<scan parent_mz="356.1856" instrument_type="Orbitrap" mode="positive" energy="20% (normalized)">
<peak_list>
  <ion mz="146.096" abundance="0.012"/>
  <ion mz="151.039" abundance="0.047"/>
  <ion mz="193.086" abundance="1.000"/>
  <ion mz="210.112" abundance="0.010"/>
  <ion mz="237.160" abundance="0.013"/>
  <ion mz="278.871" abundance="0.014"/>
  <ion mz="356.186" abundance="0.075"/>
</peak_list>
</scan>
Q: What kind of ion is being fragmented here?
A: [M+H]+
Q: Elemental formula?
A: C21H25NO4
Q: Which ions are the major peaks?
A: 193.086 C11H13O3+; 151.039 C8H7O3+
Q: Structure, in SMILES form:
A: CCCOc1ccc(C(=O)NCC2OCCc3ccccc32)cc1OC
